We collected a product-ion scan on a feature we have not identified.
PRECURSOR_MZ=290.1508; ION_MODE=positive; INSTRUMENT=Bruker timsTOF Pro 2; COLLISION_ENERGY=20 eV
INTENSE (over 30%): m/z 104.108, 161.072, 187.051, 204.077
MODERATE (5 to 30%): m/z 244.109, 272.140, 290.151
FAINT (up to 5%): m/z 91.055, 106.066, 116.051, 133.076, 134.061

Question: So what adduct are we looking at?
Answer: [M+H]+
Question: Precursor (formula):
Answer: C15H20N3O3+
Question: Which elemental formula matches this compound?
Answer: C15H19N3O3
Question: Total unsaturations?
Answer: 8
Question: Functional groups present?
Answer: alcohol; urea; benzene ring
Question: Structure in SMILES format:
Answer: N(C(=O)NC(CC)CCO)c1cc(-c2ccccc2)on1
Question: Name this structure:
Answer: 3-(1-hydroxypentan-3-yl)-1-(5-phenyl-1,2-oxazol-3-yl)urea
